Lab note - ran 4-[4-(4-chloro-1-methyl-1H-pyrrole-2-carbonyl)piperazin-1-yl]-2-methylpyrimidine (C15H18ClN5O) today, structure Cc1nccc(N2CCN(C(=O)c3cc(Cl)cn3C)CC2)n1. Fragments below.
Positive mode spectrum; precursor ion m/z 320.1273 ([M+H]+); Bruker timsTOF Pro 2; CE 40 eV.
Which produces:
70.0653 36
86.9999 21
95.0605 43
109.0764 33
114.0111 51
133.0769 27
136.0874 136
142.0060 999
147.0921 30
163.0993 21
168.0215 34
179.1297 137
211.0637 390
320.1276 110
CCS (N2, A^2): 181.8
